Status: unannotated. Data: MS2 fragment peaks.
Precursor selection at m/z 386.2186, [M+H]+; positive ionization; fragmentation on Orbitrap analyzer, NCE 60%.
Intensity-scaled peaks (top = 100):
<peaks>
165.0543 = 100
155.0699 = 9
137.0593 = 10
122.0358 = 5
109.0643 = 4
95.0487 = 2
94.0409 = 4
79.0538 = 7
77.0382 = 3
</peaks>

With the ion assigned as [M+H]+, the free molecule has mass 386.2186 - 1.0073 = 385.2113.
Taking C20H27N5O3 from the 25 candidates at 5 ppm (-0.2 ppm error, RDBE 10).
Given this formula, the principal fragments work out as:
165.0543 C9H9O3+, loss of C11H19N5
137.0593 C8H9O2+, loss of C12H19N5O
109.0643 C7H9O+, loss of C13H19N5O2
79.0538 C6H7+, loss of C14H21N5O3
77.0382 C6H5+, loss of C14H23N5O3; phenyl
Matched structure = 2-[4-(3,4-dimethoxybenzoyl)piperazin-1-yl]-N-ethyl-6-methylpyrimidin-4-amine, C20H27N5O3, CCNc1cc(C)nc(N2CCN(C(=O)c3ccc(OC)c(OC)c3)CC2)n1
